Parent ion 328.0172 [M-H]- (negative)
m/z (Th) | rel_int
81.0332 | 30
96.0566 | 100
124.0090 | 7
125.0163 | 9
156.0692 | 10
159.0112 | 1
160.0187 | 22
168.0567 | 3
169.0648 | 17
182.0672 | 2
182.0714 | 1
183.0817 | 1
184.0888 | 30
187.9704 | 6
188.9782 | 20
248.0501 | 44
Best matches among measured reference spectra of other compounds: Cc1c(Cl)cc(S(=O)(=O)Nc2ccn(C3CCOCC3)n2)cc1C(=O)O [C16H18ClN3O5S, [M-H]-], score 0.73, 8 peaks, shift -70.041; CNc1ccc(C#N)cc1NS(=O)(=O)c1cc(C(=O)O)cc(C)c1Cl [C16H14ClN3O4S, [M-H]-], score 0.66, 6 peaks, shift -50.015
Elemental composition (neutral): C12H12ClN3O4S
Which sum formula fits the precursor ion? C12H11ClN3O4S-
Functional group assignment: carboxylic acid; sulfonamide; benzene ring; pyrazole; aryl chloride
Give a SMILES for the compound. Cc1c(Cl)cc(S(=O)(=O)Nc2ccn(C)n2)cc1C(=O)O
Instrument: Bruker timsTOF Pro 2
Energy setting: 40 eV
CCS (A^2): 164.1
